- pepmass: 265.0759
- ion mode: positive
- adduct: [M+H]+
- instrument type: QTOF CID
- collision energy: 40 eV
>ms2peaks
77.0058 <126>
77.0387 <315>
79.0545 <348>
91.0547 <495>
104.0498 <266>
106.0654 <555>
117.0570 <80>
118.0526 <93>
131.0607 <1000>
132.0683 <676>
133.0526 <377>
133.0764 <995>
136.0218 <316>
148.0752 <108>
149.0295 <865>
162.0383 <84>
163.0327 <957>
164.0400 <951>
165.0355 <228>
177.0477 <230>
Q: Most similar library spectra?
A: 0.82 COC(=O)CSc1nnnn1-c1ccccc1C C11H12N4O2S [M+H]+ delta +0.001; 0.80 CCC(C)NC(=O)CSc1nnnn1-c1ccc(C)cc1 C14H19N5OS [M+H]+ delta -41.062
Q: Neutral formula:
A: C11H12N4O2S
Q: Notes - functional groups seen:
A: ester; methoxy; thioether; benzene ring
Q: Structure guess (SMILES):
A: COC(=O)CSc1nnnn1-c1cccc(C)c1
